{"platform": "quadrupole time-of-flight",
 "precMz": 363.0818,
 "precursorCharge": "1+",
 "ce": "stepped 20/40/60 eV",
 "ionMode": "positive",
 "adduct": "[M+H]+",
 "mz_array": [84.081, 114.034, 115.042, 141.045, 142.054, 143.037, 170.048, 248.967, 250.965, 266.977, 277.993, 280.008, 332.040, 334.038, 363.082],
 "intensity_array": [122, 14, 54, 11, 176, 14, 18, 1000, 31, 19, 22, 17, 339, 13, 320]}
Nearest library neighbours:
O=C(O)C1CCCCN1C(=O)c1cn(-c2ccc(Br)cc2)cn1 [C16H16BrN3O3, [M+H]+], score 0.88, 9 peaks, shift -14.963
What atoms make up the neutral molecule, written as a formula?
C16H19BrN4O
Determine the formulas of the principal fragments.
332.040 C15H15BrN3O+, 248.967 C10H6BrN2O+, 142.054 C9H6N2+, 84.081 C5H10N+
Substructures:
amide; secondary amine; benzene ring; piperidine; pyrazole; aryl bromide
Best-matching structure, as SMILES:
CNC1CCCN(C(=O)c2ccn(-c3cccc(Br)c3)n2)C1
